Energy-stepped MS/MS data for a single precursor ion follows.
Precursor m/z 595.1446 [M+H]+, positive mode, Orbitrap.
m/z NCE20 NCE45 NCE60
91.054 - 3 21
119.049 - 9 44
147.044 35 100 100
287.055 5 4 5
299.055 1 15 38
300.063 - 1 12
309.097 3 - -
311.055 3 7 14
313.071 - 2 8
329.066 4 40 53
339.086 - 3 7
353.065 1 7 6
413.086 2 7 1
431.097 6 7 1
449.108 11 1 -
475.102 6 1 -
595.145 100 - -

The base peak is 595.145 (C30H27O13+) when the collision energy is low and 147.044 (C9H7O2+) when it is high.
Q: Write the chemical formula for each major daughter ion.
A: 449.108 C21H21O11+, 329.066 C17H13O7+, 311.055 C17H11O6+, 300.063 C16H12O6+, 299.055 C16H11O6+, 147.044 C9H7O2+, 119.049 C8H7O+, 91.054 C7H7+
Q: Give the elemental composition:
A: C30H26O13
Q: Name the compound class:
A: Phenylpropanoids and polyketides / Flavonoids
Q: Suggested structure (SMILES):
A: O=C(C=Cc1ccc(O)cc1)OC1C(c2c(O)cc(O)c3c(=O)cc(-c4ccc(O)c(O)c4)oc23)OC(CO)C(O)C1O
Q: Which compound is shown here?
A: Orientin-2''-O-p-trans-coumarate
